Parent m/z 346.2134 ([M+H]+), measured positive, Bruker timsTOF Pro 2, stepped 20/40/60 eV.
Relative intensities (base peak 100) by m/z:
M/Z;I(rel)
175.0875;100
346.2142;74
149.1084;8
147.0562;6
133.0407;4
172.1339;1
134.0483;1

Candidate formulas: C19H27N3O3 (+2.6 ppm), C18H32ClNO3 (-2.7 ppm), C17H24FN7 (-4.6 ppm), C19H27F4N (-5.3 ppm); 27 CHNOPSFCl formulas within 10 ppm
Which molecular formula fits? C19H27N3O3
Top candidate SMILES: O=C(NCC1CCC2(CCOCC2)O1)Nc1cnc2c(c1)CCCC2
